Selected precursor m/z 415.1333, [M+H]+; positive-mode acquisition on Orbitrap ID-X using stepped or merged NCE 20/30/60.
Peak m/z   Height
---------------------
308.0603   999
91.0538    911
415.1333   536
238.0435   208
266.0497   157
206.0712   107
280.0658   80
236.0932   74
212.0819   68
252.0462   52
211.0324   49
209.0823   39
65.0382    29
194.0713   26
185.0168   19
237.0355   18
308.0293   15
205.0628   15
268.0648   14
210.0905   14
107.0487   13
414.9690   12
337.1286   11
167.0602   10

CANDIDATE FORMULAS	C22H18N6OS (-0.6 ppm), C13H21ClF6N4O2 (+0.7 ppm), C16H17F3N6O4 (-0.8 ppm), C18H29ClF2O2S2 (-1.3 ppm), C11H20F2N8O5S (+3.6 ppm); 109 CHNOPSFCl formulas within 5 ppm
FORMULA	C22H18N6OS
FRAGMENTS	308.0603 C15H10N5OS+, 280.0658 C14H10N5S+, 266.0497 C13H8N5S+, 236.0932 C13H10N5+, 91.0538 C7H7+
SMILES	O=C(CSc1nnc2c3cc(-c4ccccc4)nn3ccn12)NCc1ccccc1
NAME	N-BENZYL-2-[(9-PHENYLPYRAZOLO[1,5-A][1,2,4]TRIAZOLO[3,4-C]PYRAZIN-3-YL)SULFANYL]ACETAMIDE
